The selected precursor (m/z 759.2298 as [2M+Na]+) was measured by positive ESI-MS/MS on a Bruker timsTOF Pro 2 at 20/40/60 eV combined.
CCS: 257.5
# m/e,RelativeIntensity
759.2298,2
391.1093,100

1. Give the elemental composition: C20H20N2O3S
